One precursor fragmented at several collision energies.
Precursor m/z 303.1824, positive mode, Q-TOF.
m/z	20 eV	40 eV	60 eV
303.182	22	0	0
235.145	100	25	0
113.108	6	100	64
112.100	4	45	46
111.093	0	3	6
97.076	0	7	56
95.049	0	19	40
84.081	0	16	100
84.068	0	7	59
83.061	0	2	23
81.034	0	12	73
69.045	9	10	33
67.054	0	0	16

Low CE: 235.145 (C13H19N2O2+) most intense. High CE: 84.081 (C5H10N+) most intense.
Adduct: [M+H]+
Formula: C16H22N4O2
Smiles: CCN1CCN(C(=O)CCc2ccoc2)CC1c1ncc[nH]1
Name: 1-[4-ethyl-3-(1H-imidazol-2-yl)piperazin-1-yl]-3-(furan-3-yl)propan-1-one
